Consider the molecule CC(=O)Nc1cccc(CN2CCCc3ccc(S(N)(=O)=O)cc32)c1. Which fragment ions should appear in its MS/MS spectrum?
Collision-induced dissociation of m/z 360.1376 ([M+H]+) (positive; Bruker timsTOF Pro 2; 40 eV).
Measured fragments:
peak_mz = [79.055, 106.066, 132.082, 148.076, 209.108, 211.055, 237.139, 279.150]
h = [4, 54, 10, 100, 10, 8, 4, 8]
assignment = ["C6H7+", "C7H8N+", "C9H10N+", "C9H10NO+", "C14H13N2+", "", "C16H17N2+", "C18H19N2O+"]
Collision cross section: 181.8
